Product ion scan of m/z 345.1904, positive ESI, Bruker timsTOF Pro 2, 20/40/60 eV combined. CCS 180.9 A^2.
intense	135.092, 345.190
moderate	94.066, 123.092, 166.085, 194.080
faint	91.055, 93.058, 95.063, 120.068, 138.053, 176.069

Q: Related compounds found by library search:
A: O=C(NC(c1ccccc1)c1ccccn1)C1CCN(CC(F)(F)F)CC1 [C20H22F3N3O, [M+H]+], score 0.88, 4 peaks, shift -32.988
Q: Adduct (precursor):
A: [M+H]+
Q: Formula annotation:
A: C16H23F3N4O
Q: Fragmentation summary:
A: 194.080 C8H11F3NO+, 166.085 C7H11F3N+, 123.092 C7H11N2+
Q: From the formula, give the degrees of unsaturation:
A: 6
Q: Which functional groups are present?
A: amide; tertiary amine; piperidine; pyrazole; trifluoromethyl
Q: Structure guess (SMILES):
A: C1(c2cc(CNC(=O)C3CCN(CC(F)(F)F)CC3)n(C)n2)CC1
